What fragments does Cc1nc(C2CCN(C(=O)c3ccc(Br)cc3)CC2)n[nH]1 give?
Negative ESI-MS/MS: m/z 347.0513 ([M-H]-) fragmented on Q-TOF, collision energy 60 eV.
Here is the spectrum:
78.919,845 (Br-)
106.043,116
108.057,35 (C5H6N3-)
119.051,47
121.065,1000
134.072,161 (C7H8N3-)
136.089,811 (C7H10N3-)
148.089,46 (C8H10N3-)
